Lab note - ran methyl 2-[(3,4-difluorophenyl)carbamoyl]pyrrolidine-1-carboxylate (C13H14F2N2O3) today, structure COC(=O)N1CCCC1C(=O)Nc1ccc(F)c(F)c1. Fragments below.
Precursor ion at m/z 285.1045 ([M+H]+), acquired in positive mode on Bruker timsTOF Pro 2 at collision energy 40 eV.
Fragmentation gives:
above 30% of base peak: 128.071 [C6H10NO2+]
5-30%: 82.066 [C5H8N+], 84.082 [C5H10N+]
below 5%: 70.066 [C4H8N+]
